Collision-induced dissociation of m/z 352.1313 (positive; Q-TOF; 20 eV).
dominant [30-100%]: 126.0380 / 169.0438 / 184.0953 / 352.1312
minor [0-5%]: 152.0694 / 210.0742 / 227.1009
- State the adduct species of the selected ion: [M+H]+
- Formula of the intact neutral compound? C14H20F3N3O2S
- Structure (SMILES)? COC1(C(F)(F)F)CCN(C(=O)NC(C)c2csc(C)n2)CC1
